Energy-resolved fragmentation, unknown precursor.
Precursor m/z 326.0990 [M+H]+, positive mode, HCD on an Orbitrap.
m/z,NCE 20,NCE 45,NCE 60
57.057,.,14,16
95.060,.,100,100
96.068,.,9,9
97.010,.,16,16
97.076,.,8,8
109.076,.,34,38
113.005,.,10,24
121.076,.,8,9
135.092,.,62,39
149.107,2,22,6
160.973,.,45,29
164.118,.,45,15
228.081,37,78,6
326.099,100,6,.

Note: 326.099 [C14H20N3O2S2+] is the top peak at low CE, replaced by 95.060 [C5H7N2+] once the energy is high.
Molecular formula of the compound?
C14H19N3O2S2
Compound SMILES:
Cc1ccc(S(=O)(=O)N2CCCC(c3ccn(C)n3)C2)s1
